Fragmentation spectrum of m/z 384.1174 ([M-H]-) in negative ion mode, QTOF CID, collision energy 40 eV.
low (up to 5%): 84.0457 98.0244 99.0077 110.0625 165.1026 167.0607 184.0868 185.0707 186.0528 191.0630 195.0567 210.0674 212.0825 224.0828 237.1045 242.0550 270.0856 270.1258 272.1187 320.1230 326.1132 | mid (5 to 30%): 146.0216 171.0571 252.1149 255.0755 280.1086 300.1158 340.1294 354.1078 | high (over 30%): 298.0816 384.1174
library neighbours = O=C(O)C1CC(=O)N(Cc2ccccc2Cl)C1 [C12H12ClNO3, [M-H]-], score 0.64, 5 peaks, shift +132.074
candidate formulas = C17H18F3N3O4 (-0.7 ppm), C10H18F3N9O2S (-2.5 ppm), C10H15F4N9O3 (+3.3 ppm), C19H25Cl2NO3 (+9.2 ppm); 122 CHNOPSFCl formulas within 10 ppm
formula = C17H18F3N3O4
precursor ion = C17H17F3N3O4-
fragments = 354.1078 C16H15F3N3O3-; 300.1158 C16H15FN3O2-; 298.0816 C13H11F3N3O2-
neutral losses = CH2O (formaldehyde) to 354.1078
smiles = O=C(O)C1CC(=O)N(C2CCN(C(=O)c3ncccc3C(F)(F)F)CC2)C1
